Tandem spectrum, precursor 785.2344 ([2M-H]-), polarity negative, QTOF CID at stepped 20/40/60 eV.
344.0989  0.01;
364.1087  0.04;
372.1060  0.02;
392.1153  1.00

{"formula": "C18H15F4N5O"}
